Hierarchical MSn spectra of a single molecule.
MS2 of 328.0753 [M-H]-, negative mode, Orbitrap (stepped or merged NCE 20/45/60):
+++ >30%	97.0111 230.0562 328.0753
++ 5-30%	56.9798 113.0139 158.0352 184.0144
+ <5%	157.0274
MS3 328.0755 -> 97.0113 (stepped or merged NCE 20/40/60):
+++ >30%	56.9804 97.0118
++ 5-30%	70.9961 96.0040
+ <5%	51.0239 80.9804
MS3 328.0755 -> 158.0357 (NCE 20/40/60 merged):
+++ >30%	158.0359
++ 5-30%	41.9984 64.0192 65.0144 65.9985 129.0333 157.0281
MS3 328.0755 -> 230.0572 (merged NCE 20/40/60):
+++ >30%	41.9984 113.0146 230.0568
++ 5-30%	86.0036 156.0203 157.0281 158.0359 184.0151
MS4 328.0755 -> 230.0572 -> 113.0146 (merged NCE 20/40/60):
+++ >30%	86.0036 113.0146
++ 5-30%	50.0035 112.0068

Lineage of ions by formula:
C16H14N3O3S- -(C11H9N3O3)-> C5H5S-
C16H14N3O3S- -(C8H10O2S)-> C8H4N3O-
C16H14N3O3S- -(C5H6S)-> C11H8N3O3- -(C4H7NO3)-> C7HN2-
formula	C16H15N3O3S
smiles	n1cc(C(=O)OCC)c2cc(NC(=O)c3cc(C)cs3)ccn12
